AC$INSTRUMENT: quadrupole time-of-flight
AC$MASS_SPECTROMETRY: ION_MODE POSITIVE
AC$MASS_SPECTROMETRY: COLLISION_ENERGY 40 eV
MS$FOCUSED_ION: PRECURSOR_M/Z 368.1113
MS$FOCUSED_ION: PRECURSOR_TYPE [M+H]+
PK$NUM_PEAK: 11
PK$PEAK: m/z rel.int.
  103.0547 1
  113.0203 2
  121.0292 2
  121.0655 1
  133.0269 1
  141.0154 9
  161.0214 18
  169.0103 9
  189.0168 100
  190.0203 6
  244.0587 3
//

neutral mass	367.1031
formula	C18H16F3NO4
precursor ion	C18H17F3NO4+
smiles	C(=O)(c1cc(O)ccc1C(F)(F)F)N(C)CC1COc2ccccc2O1
